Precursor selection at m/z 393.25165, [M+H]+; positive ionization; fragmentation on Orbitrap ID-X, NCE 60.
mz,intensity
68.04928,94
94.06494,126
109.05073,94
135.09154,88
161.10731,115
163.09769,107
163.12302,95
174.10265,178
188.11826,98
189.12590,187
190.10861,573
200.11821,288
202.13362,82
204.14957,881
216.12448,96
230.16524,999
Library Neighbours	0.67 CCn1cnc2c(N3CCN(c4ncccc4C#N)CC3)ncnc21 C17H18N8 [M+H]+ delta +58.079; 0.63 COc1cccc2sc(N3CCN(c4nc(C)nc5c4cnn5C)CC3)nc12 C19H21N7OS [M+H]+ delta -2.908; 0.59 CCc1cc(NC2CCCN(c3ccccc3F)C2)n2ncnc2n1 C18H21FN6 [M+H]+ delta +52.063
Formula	C21H28N8
Fragments	230.16524 C14H20N3+, 204.14957 C12H18N3+, 190.10861 C9H12N5+
Groups	piperazine, pyrimidine
Smiles	CCc1c(C)nc(C2CC2)nc1N1CCN(c2c(C)c(C)nc3ncnn23)CC1
